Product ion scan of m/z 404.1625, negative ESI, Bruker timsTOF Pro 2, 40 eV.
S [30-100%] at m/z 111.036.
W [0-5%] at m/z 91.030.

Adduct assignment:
[M+HCOO]-
Formula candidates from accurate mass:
C19H22FN3O3 (-0.6 ppm), C15H26F4NO2P (+1.6 ppm), C14H31ClNO5P (+4.1 ppm); 65 CHNOPSFCl formulas within 10 ppm
Best-fit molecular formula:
C19H22FN3O3
Which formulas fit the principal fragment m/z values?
111.036 C5H4FN2-
Structural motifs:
methoxy; urea; benzene ring; pyridine; aryl fluoride
Annotated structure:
COc1cccc(CNC(=O)Nc2ccncc2F)c1OC1CCCC1
